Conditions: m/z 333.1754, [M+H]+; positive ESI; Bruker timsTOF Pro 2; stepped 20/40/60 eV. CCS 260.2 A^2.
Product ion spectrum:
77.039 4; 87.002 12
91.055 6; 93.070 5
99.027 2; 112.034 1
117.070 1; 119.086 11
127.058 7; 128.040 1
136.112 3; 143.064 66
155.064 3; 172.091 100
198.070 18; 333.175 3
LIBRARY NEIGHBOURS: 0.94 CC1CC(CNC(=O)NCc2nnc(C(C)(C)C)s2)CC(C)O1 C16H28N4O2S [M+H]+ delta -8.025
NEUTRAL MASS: 332.1671
FORMULA: C17H24N4OS
GROUPS: urea; benzene ring
SMILES: Cc1ccccc1CCNC(=O)NCc1nnc(C(C)(C)C)s1
